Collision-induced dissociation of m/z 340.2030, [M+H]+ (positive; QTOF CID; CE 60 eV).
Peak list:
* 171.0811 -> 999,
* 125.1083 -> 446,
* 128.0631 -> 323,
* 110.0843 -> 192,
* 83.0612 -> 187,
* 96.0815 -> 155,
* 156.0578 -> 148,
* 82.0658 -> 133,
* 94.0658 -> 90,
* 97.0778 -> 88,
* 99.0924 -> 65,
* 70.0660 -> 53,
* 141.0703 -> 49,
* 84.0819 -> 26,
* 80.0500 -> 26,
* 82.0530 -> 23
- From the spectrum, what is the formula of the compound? C20H25N3O2
- What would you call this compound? N-({1,4-diazabicyclo[2.2.2]octan-2-yl}methyl)-2-(7-methoxynaphthalen-1-yl)acetamide
- Which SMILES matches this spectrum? COc1ccc2cccc(CC(=O)NCC3CN4CCN3CC4)c2c1
